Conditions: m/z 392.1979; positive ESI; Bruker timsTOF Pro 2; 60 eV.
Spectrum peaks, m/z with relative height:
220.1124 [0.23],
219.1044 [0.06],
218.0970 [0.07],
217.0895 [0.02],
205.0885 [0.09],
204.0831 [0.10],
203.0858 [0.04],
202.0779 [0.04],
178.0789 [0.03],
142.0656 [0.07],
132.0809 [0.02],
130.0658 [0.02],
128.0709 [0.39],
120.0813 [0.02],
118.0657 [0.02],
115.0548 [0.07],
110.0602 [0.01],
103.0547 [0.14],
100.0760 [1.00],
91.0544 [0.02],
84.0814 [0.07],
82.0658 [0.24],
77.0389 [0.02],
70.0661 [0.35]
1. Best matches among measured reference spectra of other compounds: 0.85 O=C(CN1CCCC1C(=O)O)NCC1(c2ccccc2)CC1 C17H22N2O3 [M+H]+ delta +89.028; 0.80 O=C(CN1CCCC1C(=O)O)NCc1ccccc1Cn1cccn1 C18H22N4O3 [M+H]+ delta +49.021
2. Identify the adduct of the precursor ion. [M+H]+
3. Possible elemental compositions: C18H28F3N3OS (+0.3 ppm), C23H25N3O3 (+2.6 ppm), C14H30N7O2PS (-3.3 ppm); 78 CHNOPSFCl formulas within 10 ppm
4. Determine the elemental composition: C23H25N3O3
5. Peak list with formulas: 128.0709 C6H10NO2+, 100.0760 C5H10NO+, 70.0661 C4H8N+
6. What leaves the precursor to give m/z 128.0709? C17H16N2O
7. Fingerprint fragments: 70.0661 = pyrrolinium (proline/pyrrolidine immonium)
8. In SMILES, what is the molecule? O=C(CN1CCCC1C(=O)O)NCC(c1ccccc1)c1c[nH]c2ccccc12
